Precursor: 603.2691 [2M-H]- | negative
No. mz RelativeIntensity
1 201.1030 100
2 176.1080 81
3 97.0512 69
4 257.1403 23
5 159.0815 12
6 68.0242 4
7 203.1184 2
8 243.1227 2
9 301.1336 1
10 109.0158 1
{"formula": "C15H18N4O3", "rdbe": "9", "smiles": "c1c(C)ccc(CCC(=O)Nc2ncn(CC(=O)O)n2)c1C", "instrument": "Bruker timsTOF Pro 2", "collision_energy": "60 eV", "ccs": "237.3"}
